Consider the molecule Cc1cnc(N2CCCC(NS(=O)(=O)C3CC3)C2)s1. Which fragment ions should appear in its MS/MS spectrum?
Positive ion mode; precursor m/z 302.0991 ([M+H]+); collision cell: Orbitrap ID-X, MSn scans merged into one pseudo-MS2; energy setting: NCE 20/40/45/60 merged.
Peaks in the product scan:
high, over 30%: 153.0479 / 181.0793 / 302.0991
mid, 5 to 30%: 44.9793 / 73.0105 / 113.0293 / 127.0323
